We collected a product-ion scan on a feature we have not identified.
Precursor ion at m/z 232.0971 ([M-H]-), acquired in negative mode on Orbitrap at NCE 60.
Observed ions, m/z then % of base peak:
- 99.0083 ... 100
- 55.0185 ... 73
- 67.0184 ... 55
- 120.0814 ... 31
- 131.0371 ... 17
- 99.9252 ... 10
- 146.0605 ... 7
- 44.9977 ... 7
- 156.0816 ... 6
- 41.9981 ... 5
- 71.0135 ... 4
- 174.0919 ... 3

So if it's [M-H]-, the molecule itself is 232.0971 + 1.0073 = 233.1044 Da.
6 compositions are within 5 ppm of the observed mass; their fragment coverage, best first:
C13H15NO3 -3.5 ppm, 97%
C7H16N5O2P +0.9 ppm, 65%
C6H12FN7O2 +3.1 ppm, 64%
C8H16ClN5O +0.2 ppm, 53%
Formula C13H15NO3 matches the most product ion signal (-3.5 ppm, 7 rings plus double bonds).
What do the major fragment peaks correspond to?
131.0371 C8H5NO-, loss of C5H9O2
120.0814 C8H10N-, loss of C5H4O3
99.0083 C4H3O3-, loss of C9H11N
67.0184 C4H3O-, loss of C9H11NO2
55.0185 C3H3O-, loss of C10H11NO2
Taken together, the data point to CCc1ccccc1N1CC(C(=O)O)CC1=O (C13H15NO3).
